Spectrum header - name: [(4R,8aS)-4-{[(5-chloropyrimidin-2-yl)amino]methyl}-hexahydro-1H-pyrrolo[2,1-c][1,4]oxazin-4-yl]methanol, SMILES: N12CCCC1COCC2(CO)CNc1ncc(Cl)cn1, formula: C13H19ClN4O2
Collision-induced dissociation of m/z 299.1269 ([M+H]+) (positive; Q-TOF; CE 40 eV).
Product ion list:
84.0813 49 C5H10N+
98.0968 60 C6H12N+
112.1124 38 C7H14N+
114.0916 100 C6H12NO+
140.1074 97 C8H14NO+
142.0170 29 C5H5ClN3+
152.1073 76 C9H14NO+
170.1179 68 C9H16NO2+
